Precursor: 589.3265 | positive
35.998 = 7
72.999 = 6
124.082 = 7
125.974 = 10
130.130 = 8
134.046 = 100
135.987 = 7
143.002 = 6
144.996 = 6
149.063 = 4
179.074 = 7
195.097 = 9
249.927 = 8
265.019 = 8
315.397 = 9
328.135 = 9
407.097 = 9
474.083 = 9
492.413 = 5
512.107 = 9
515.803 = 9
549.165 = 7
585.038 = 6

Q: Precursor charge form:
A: [2M+Na]+
Q: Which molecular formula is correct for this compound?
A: C17H21N3O
Q: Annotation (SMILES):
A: Cc1c(C(=O)NCC2CCCc3ccccc32)cnn1C
Q: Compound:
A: 1,5-dimethyl-N-[(1,2,3,4-tetrahydronaphthalen-1-yl)methyl]-1H-pyrazole-4-carboxamide
Q: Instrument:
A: Bruker timsTOF Pro 2
Q: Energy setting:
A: stepped 20/40/60 eV
Q: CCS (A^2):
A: 291.2
